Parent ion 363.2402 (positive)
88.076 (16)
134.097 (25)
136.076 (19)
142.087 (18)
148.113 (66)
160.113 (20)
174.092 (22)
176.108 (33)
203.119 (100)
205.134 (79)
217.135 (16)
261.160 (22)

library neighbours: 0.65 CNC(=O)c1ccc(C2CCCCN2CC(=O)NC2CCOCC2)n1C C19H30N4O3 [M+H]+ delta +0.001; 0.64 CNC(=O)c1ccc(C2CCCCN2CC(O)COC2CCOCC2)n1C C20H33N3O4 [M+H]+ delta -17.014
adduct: [M+H]+
candidate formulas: C17H35N2O4P (-1.4 ppm), C19H30N4O3 (+3.1 ppm), C16H34N4O3S (-6.2 ppm), C18H34O7 (+6.8 ppm), C16H32ClFN6 (-8.8 ppm); 21 CHNOPSFCl formulas within 10 ppm
formula: C19H30N4O3
fragments: 205.134 C12H17N2O+, 203.119 C12H15N2O+, 148.113 C10H14N+
groups: amide; tertiary amine; piperidine; morpholine
smiles: CNC(=O)c1ccc(C2CCCCN2CCC(=O)N2CCOCC2)n1C
instrument: Bruker timsTOF Pro 2
collision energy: 40 eV
ccs: 186.7
